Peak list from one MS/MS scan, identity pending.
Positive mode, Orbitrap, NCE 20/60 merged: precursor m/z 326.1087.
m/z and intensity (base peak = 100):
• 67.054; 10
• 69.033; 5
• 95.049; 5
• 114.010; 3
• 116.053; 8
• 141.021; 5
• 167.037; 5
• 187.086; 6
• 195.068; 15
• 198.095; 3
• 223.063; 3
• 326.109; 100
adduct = [M+H]+
formula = C15H20ClN3OS
smiles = O=C(C1CCCN(c2ccncc2Cl)C1)N1CCSCC1
